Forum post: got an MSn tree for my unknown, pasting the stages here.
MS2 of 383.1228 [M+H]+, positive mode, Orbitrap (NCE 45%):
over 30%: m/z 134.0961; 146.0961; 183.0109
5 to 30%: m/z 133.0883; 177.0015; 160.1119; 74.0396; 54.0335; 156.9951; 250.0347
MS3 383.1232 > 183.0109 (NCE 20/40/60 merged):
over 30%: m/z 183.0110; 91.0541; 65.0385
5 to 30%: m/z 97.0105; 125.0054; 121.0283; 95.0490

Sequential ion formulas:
C18H21F2N2O3S+ -(C10H14F2N2)-> C8H7O3S+
{"formula": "C18H20F2N2O3S", "smiles": "CN1CCN(S(=O)(=O)c2ccccc2OC(F)F)C(c2ccccc2)C1"}
